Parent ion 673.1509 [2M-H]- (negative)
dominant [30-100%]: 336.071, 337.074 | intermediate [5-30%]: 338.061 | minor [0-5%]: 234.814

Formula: C16H16FNO4S
Fragments: 336.071 C16H15FNO4S-
Instrument: Bruker timsTOF Pro 2
Collision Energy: 40 eV
Ccs: 250.1
